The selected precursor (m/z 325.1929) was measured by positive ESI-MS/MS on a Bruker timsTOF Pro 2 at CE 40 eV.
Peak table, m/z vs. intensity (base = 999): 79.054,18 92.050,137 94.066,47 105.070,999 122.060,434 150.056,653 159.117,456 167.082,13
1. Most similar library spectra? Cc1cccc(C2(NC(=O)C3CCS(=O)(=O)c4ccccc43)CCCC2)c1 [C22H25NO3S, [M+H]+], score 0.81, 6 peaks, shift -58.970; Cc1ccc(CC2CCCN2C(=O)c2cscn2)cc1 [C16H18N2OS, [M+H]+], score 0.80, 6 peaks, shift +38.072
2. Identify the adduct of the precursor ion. [M+H]+
3. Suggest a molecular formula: C20H24N2O2
4. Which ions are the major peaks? 159.117 C12H15+, 150.056 C8H8NO2+, 105.070 C8H9+
5. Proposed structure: Cc1cccc(C2(NC(=O)Cn3cccc(C)c3=O)CCCC2)c1
